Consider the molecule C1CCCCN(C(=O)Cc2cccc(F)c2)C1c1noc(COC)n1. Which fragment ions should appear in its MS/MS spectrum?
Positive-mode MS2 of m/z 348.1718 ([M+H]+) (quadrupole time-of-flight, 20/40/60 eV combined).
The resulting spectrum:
98.0969/1000 = C6H12N+
109.0454/190 = C7H6F+
212.1403/70
234.1300/193 = C14H17FNO+
348.1716/43 = C18H23FN3O3+
Collision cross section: 178.2
